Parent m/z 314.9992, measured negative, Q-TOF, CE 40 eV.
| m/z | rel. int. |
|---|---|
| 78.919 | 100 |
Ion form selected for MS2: [M-H]-. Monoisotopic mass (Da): 316.0059. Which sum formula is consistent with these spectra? C11H13BrN2O4. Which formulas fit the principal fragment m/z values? 78.919 Br-. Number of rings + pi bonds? 6. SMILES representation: COCC(C)(NC(=O)c1ccncc1Br)C(=O)O.
